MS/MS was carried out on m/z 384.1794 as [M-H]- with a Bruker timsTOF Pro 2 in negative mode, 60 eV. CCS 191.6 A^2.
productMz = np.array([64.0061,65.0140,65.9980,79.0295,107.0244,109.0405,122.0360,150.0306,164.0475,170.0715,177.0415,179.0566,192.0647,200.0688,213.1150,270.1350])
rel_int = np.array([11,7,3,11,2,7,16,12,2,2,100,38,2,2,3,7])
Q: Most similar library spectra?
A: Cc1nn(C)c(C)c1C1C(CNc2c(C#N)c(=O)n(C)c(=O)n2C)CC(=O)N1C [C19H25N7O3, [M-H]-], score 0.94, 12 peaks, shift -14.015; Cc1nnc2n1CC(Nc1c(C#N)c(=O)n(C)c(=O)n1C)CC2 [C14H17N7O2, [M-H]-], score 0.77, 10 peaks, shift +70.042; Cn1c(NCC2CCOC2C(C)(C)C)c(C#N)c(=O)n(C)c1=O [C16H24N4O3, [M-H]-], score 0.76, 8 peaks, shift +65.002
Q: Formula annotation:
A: C18H23N7O3
Q: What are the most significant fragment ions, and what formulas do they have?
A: 179.0566 C7H7N4O2-, 177.0415 C7H5N4O2-, 122.0360 C5H4N3O-
Q: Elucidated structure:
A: Cc1c(C2C(CNc3c(C#N)c(=O)n(C)c(=O)n3C)CC(=O)N2C)cnn1C
